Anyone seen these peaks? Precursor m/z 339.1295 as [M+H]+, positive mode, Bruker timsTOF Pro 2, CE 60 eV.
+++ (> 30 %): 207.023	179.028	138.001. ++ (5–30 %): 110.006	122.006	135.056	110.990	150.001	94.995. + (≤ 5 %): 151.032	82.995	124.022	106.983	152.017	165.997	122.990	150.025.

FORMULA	C15H19FN4O2S
SMILES	Cc1c(C(=O)N2CCNCC(C)(F)C2)sc2ncn(C)c(=O)c12
NAME	6-(6-fluoro-6-methyl-1,4-diazepane-1-carbonyl)-3,5-dimethyl-3H,4H-thieno[2,3-d]pyrimidin-4-one
